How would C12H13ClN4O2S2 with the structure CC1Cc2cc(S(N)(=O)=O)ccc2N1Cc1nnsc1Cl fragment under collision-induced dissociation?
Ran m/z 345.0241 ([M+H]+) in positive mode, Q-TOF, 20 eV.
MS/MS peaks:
over 30%: 104.9565; 196.0430 [C9H10NO2S+]; 212.0617 [C9H12N2O2S+]; 213.0691 [C9H13N2O2S+]; 237.0378
5 to 30%: 202.0688; 225.0697 [C10H13N2O2S+]; 345.0247 [C12H14ClN4O2S2+]
